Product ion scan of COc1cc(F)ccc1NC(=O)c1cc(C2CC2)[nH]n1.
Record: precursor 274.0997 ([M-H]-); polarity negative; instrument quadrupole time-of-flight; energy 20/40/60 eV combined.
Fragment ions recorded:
DOMINANT (> 30 %): 125.028; 242.074 | INTERMEDIATE (5–30 %): 152.016; 258.068; 259.076; 274.100 | MINOR (≤ 5 %): 107.062; 173.040; 222.067
Collision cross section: 166.5
